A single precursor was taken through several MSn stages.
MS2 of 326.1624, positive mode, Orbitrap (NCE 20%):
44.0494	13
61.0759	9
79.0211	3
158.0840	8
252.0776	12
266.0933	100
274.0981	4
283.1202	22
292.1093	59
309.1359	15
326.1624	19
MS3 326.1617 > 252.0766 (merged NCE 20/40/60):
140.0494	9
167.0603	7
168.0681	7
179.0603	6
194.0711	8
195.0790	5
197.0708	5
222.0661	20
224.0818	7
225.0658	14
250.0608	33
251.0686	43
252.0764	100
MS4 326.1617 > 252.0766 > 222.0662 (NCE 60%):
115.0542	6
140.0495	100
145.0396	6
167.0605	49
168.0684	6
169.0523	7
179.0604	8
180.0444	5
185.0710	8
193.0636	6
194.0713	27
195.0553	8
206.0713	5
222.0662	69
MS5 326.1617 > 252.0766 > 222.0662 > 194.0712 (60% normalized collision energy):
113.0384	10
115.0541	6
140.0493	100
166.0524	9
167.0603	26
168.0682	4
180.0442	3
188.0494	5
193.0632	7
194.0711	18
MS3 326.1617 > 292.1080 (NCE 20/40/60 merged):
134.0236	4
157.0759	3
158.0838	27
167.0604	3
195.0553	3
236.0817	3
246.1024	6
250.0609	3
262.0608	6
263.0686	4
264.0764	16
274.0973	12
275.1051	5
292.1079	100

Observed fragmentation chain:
C17H20N5O2+ -(C3H10N2)-> C14H10N3O2+ -(CH2O)-> C13H8N3O+ -(CO)-> C12H8N3+
C17H20N5O2+ -(H6N2)-> C17H14N3O2+
Which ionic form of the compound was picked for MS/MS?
[M+H]+
What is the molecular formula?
C17H19N5O2
Compound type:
Isoquinolines and derivatives / Isoquinoline quinones
Identify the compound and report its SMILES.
C(CN)Nc1ccc(NCCN)c2c1C(=O)c1ccncc1C2=O
Which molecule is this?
Pixantrone
